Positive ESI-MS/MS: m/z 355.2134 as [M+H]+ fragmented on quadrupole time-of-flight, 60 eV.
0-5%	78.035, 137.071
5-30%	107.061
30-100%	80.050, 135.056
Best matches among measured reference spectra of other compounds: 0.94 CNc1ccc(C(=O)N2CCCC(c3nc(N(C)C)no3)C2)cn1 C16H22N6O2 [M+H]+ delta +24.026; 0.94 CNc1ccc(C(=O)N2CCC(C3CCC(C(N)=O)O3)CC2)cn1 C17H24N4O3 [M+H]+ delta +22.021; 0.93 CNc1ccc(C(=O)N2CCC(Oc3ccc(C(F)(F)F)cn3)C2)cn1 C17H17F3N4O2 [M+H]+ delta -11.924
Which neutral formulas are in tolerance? C20H26N4O2 (+1.5 ppm), C15H26F4N4O (+5.2 ppm), C15H32FN2O4P (-6.3 ppm), C13H31N4O5P (+8.2 ppm), C18H36Cl2O2 (-8.8 ppm); 41 CHNOPSFCl formulas within 10 ppm
Molecular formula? C20H26N4O2
Fragment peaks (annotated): 135.056 C7H7N2O+, 107.061 C6H7N2+, 80.050 C5H6N+
Rings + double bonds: 10
Annotated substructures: amide, methoxy, aniline nitrogen, benzene ring, pyridine
Output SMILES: CNc1ccc(C(=O)N2CCN(c3ccccc3OC)CCC2C)cn1
